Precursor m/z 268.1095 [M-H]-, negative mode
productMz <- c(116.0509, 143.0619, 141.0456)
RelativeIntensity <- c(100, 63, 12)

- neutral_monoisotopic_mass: 269.1164
- Proposed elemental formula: C15H15N3O2
- Identify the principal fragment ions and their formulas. 143.0619 C9H7N2-; 141.0456 C9H5N2-
- In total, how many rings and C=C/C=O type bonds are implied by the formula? 10
- Propose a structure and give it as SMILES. O=C(CNC(=O)C1CC1)Nc1cnc2ccccc2c1
- MS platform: Bruker timsTOF Pro 2
- Which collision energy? 60 eV
- Collision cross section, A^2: 168.3
